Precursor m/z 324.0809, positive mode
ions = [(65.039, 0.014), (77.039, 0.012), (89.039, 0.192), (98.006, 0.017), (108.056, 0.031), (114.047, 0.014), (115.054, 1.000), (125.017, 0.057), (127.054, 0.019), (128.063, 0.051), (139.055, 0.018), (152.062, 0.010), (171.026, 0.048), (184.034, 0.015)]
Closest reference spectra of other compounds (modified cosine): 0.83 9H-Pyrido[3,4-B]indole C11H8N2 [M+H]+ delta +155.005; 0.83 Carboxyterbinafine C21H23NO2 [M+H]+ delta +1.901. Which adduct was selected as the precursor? [M+H]+. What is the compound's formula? C17H13N3O2S. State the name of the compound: 3-phenylprop-2-yn-1-yl 2-(1-methyl-1H-pyrazol-4-yl)-1,3-thiazole-5-carboxylate. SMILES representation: Cn1cc(-c2ncc(C(=O)OCC#Cc3ccccc3)s2)cn1. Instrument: Bruker timsTOF Pro 2. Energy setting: 60 eV. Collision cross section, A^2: 188.9.
